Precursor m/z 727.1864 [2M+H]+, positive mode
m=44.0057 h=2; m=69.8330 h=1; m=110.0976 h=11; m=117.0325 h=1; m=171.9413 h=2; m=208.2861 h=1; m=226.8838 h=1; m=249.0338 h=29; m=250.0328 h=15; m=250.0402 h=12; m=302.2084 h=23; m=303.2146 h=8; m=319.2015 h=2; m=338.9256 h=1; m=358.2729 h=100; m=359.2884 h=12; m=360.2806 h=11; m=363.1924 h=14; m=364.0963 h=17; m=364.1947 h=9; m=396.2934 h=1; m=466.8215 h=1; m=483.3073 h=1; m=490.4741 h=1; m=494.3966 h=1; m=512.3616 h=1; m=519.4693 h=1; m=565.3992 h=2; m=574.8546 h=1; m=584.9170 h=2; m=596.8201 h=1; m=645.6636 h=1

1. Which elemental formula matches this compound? C16H17N3O5S
2. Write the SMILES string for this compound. N1(C(=O)c2cnn(-c3ccccc3S(C)(=O)=O)c2)CCCC1C(=O)O
3. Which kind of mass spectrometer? Bruker timsTOF Pro 2
4. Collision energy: 60 eV
5. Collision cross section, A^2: 261.1
